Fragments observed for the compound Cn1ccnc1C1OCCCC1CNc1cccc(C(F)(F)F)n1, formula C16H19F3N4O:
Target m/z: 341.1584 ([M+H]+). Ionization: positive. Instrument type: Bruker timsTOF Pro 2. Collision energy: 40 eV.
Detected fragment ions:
mz_array: [95.061, 121.076, 122.084, 149.108, 155.042, 167.118, 175.048, 179.118]
intensity_array: [3, 3, 5, 11, 5, 100, 19, 7]
ion: ["C5H7N2+", "C7H9N2+", "C7H10N2+", "C9H13N2+", "C7H5F2N2+", "C9H15N2O+", "C7H6F3N2+", "C10H15N2O+"]
Collision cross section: 168.2
